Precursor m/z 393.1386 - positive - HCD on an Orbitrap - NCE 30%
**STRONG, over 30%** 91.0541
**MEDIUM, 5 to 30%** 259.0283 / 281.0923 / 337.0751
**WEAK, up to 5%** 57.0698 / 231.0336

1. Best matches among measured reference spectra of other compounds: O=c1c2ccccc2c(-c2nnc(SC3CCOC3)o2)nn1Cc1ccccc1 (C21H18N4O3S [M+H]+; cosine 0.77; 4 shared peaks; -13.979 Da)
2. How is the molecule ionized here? [M+H]+
3. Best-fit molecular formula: C21H20N4O2S
4. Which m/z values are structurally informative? 91.0541 = benzyl/tropylium; 57.0698 = butyl cation
5. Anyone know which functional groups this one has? thioether; benzene ring
6. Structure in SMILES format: CCC(C)Sc1nnc(-c2nn(Cc3ccccc3)c(=O)c3ccccc23)o1
